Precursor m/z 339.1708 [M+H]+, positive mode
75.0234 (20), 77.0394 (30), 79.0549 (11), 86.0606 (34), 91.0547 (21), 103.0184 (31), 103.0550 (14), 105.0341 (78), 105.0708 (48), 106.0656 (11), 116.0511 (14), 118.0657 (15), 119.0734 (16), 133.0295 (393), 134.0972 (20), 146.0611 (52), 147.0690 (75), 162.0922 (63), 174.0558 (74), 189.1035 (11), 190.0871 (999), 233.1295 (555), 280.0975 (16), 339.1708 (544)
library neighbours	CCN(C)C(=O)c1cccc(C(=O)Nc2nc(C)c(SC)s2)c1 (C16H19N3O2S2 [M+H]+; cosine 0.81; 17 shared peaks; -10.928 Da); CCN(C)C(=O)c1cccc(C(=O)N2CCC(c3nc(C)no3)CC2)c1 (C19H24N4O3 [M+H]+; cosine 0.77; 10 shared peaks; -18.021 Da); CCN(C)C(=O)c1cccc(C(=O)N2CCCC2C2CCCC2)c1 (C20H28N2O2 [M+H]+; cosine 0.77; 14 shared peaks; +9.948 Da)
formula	C20H22N2O3
diagnostic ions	105.0341 = benzoyl, 77.0394 = phenyl
smiles	C1c2ccccc2OCCN1C(=O)c1cccc(C(=O)N(C)CC)c1
instrument	Bruker timsTOF Pro 2
collision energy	20/40/60 eV combined
ccs	178.2
